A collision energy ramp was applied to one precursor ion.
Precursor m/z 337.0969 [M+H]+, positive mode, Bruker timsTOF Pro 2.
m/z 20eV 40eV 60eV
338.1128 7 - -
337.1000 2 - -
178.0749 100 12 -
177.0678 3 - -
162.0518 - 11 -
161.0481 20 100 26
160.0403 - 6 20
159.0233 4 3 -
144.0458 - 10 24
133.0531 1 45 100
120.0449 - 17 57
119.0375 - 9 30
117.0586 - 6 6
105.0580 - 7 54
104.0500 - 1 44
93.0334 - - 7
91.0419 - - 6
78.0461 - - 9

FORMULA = C14H16N4O4S
SMILES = Cc1n[nH]c(C)c1S(=O)(=O)N1CC(C(N)=O)Oc2ccccc21
